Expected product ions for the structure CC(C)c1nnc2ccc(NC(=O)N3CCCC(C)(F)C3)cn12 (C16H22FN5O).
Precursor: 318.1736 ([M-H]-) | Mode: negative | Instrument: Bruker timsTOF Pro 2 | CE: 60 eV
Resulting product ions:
185.047 [100] (C9H5N4O-)
147.067 [70]
89.015 [70]
90.023 [58]
175.098 [31] (C9H11N4-)
120.056 [24] (C6H6N3-)
133.028 [22]
186.056 [22] (C9H6N4O-)
173.084 [22] (C9H9N4-)
201.076 [19]
122.072 [8]
146.073 [7]
158.073 [6] (C9H8N3-)
132.019 [5]
106.041 [5]
134.075 [5]
160.077 [4]
150.068 [4]
107.049 [3] (C7H7O-)
160.088 [3] (C9H10N3-)
